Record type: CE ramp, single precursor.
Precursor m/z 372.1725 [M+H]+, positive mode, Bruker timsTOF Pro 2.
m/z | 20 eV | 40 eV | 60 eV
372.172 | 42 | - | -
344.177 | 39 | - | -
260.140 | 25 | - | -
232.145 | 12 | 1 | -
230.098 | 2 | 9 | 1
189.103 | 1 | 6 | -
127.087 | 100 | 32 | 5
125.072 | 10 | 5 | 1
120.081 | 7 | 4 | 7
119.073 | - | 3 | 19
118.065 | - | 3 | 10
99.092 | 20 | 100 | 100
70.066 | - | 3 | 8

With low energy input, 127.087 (C6H11N2O+) is the prominent product ion; with high energy input, 99.092 (C5H11N2+) is.
Q: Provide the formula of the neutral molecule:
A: C20H22FN3O3
Q: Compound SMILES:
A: CN1CCN(CC(=O)Nc2cccc(COc3cccc(F)c3)c2)CC1=O
